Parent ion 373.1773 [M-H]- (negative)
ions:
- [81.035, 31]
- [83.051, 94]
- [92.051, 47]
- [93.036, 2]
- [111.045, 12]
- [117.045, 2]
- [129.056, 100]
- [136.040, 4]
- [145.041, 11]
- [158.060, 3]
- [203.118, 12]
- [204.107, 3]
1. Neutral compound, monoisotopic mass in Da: 374.1842
2. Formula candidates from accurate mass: C13H26N8O3S (-0.8 ppm), C20H26N2O5 (+1.1 ppm), C15H27ClF4N4 (-3.9 ppm), C10H25ClF2N10O (-6.3 ppm); 76 CHNOPSFCl formulas within 10 ppm
3. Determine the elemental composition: C20H26N2O5
4. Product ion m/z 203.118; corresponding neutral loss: C8H10O4
5. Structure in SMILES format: O=C(COC(=O)C1(O)CCCC1)Nc1ccccc1C(=O)NC1CCCC1
6. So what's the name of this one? {[2-(cyclopentylcarbamoyl)phenyl]carbamoyl}methyl 1-hydroxycyclopentane-1-carboxylate
7. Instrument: Bruker timsTOF Pro 2
8. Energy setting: 60 eV
9. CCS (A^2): 196.5
